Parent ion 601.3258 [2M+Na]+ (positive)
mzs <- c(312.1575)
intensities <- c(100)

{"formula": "C17H23NO3", "precursor_ion": "C34H46N2NaO6+", "fragments": "312.1575 C17H23NNaO3+", "instrument": "Bruker timsTOF Pro 2", "collision_energy": "40 eV", "ccs": "249.6"}
